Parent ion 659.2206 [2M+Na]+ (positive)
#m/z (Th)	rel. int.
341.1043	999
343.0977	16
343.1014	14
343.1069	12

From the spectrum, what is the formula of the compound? C15H18N4O2S. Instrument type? Bruker timsTOF Pro 2. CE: stepped 20/40/60 eV. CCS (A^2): 240.0.
